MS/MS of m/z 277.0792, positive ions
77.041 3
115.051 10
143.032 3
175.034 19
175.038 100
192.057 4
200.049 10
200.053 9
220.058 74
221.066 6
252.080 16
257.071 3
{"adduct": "[M+H]+", "formula": "C11H11F3N2O3", "groups": "amide; imide; urea; benzene ring; trifluoromethyl", "smiles": "CNC(=O)NC(=O)COc1cccc(C(F)(F)F)c1", "instrument": "Bruker timsTOF Pro 2", "collision_energy": "20 eV", "ccs": "161.4"}
